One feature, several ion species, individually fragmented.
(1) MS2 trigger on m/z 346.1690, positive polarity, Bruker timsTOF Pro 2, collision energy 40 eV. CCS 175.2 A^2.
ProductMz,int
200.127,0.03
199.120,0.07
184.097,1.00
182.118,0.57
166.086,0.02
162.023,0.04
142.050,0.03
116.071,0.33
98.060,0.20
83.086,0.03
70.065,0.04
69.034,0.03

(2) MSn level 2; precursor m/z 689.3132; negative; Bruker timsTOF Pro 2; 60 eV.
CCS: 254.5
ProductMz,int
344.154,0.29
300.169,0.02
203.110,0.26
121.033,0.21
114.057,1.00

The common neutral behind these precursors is 345.1617 from 346.1690 as [M+H]+; 345.1602 from 689.3132 as [2M-H]-.
1. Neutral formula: C16H27NO5S
2. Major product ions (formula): from the [M+H]+ precursor, 199.120 C10H17NO3+, 184.097 C9H14NO3+, 182.118 C10H16NO2+, 116.071 C5H10NO2+, 98.060 C5H8NO+
3. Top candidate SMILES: CC(C)C(C(=O)N1CCC(C(=O)O)C1)S(=O)(=O)C1CCCCC1
